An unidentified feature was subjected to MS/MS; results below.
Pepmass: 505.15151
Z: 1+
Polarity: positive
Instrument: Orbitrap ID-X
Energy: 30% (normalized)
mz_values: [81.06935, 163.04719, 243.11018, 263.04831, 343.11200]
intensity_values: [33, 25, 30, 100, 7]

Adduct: [M+H]+
Precursor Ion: C24H24F3N4O3S+
Formula: C24H23F3N4O3S
Groups: amide; sulfone; benzene ring; pyridine; trifluoromethyl
Smiles: n1ccc(-c2ccc(S(=O)(=O)C3CCC(Nc4ccc(C(F)(F)F)cn4)CC3)cc2)cc1C(N)=O
Name: CCR6 inhibitor 1
